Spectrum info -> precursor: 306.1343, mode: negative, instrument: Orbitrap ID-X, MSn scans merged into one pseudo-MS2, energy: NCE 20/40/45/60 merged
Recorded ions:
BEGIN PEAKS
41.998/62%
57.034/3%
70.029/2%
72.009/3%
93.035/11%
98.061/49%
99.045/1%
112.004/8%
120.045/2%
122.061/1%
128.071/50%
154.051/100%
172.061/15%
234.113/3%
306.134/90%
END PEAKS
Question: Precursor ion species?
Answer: [M-H]-
Question: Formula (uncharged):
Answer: C16H21NO5
Question: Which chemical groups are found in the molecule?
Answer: carboxylic acid, amide, benzene ring
Question: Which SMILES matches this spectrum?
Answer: CCOc1ccccc1CNC(=O)C1CC(C)C(C(=O)O)O1
